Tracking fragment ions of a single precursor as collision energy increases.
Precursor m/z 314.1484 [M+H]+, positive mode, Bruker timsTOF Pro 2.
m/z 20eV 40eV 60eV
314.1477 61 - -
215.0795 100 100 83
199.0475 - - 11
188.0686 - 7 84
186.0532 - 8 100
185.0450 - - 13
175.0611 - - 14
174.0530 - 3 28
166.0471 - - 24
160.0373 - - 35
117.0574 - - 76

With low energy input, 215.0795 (C10H10F3N2+) is the prominent product ion; with high energy input, 186.0532 (C9H7F3N+) is.
What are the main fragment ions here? 215.0795 C10H10F3N2+; 199.0475 C9H6F3N2+; 188.0686 C9H9F3N+; 186.0532 C9H7F3N+; 185.0450 C9H6F3N+; 175.0611 C8H8F3N+; 174.0530 C8H7F3N+; 160.0373 C7H5F3N+. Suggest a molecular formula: C15H18F3N3O. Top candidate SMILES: O=C(CN1CCc2ncc(C(F)(F)F)cc2C1)NCC1CC1.
